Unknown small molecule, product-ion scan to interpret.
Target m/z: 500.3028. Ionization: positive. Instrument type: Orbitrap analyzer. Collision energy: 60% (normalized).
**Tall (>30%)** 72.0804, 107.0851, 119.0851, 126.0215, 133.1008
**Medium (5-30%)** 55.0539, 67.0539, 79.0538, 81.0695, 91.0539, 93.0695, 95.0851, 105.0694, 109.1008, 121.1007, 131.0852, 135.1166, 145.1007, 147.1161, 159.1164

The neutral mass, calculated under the [M+H]+ assumption, is 500.3028 - 1.0073 = 499.2955 Da.
Formula: C26H45NO6S, -2.5 ppm, RDBE 5 (one of 49 candidates at 5 ppm).
Major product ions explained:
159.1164 C12H15+, loss of C14H31NO6S
133.1008 C10H13+, loss of C16H33NO6S
126.0215 C2H8NO3S+, loss of C24H38O3
119.0851 C9H11+, loss of C17H35NO6S
107.0851 C8H11+, loss of C18H35NO6S
105.0694 C8H9+, loss of C18H37NO6S
93.0695 C7H9+, loss of C19H37NO6S
81.0695 C6H9+, loss of C20H37NO6S
72.0804 C4H10N+, loss of C22H36O6S
For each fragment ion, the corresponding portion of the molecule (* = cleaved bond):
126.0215 *NCCS(=O)(=O)O
Everything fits C1CC2C3C(O)CC4CC(O)CCC4(C)C3CCC2(C)C1C(C)CCC(=O)NCCS(=O)(=O)O, a C26H45NO6S molecule.
Anyone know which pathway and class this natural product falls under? Terpenoids; Steroids; Cholane steroids
Organism(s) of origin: Homo sapiens
